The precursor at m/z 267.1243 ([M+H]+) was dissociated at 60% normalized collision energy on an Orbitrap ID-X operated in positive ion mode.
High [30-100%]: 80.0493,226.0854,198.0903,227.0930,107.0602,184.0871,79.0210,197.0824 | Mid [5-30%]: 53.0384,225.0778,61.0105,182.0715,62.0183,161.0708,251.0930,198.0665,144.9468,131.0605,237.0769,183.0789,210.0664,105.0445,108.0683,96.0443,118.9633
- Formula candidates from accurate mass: C15H14N4O (+1.0 ppm), C7H15F5N4O (+1.6 ppm), C15H22S2 (+2.7 ppm); 8 CHNOPSFCl formulas within 5 ppm
- Predicted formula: C15H14N4O
- What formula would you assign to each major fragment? 227.0930 C12H11N4O+, 226.0854 C12H10N4O+, 184.0871 C11H10N3+, 107.0602 C6H7N2+, 80.0493 C5H6N+
- Anyone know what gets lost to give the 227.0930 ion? C3H4
- Is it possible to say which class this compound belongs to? Organonitrogen compounds / Amines
- Origin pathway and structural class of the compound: Alkaloids > Nicotinic acid alkaloids
- Compound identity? 2-cyclopropyl-7-methyl-2,4,9,15-tetrazatricyclo[9.4.0.03,8]pentadeca-1(15),3(8),4,6,9,11,13-heptaen-10-ol
- Structure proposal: Cc1ccnc2c1NC(=O)c1cccnc1N2C1CC1
- Biological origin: Stachybotrys chartarum, Corynandra viscosa
